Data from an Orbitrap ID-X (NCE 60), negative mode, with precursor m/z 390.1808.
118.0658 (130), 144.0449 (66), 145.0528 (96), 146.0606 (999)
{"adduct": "[M-H]-", "formula": "C23H25N3O3", "groups": "amide; lactam; benzene ring; piperidine", "smiles": "Cc1ccc(C(=O)N2CCC(NC(=O)Cc3ccc4c(c3)NC(=O)C4)CC2)cc1"}
